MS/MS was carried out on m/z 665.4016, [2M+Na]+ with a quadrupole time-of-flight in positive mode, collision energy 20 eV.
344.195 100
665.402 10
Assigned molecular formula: C17H27N3O3. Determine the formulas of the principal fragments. 344.195 C17H27N3NaO3+.
